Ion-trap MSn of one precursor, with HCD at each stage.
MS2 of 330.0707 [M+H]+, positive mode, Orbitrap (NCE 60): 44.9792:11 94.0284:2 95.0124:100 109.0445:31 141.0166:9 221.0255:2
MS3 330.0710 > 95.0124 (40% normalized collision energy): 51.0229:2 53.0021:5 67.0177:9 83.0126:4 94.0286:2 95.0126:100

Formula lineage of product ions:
C16H13FN3O2S+ -(C11H10FN3S)-> C5H3O2+
Predicted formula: C16H12FN3O2S. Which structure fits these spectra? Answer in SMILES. O=C(Nc1ccc(SCc2ccccc2F)nn1)c1ccco1.
